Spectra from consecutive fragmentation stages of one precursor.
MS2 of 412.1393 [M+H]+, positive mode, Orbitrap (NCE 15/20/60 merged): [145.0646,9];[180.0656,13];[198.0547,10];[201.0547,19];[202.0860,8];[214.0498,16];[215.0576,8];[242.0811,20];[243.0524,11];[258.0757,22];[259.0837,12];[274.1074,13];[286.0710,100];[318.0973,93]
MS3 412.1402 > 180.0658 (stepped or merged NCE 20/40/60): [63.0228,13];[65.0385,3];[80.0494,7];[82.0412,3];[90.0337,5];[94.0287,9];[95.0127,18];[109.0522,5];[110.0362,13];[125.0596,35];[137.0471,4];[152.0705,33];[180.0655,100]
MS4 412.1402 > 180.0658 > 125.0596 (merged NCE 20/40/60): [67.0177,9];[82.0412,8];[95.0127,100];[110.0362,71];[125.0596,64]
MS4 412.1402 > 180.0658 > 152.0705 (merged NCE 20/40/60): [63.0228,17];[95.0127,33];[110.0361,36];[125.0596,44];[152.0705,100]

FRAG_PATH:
C22H22NO7+ -(C13H12O4)-> C9H10NO3+ -(C2HNO)-> C7H9O2+
C22H22NO7+ -(C13H12O4)-> C9H10NO3+ -(CO)-> C8H10NO2+
Question: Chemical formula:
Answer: C22H21NO7
Question: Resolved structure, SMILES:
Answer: COC(=O)c1cc(OC)c(OC)cc1NC(=O)c1ccoc1COc1ccccc1
